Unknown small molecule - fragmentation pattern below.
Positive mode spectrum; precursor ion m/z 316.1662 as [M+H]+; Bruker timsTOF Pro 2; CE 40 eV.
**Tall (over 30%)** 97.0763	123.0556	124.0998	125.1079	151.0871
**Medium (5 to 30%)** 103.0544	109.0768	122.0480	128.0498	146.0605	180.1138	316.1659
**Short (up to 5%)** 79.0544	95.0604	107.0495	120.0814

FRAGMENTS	151.0871 C8H11N2O+, 125.1079 C7H13N2+, 123.0556 C6H7N2O+
FORMULA	C17H21N3O3
RDBE	9
GROUPS	carboxylic acid, amide, benzene ring, pyrazole
SMILES	c1(C(=O)NCC(C(=O)O)c2ccccc2)c(C)nn(CC)c1C
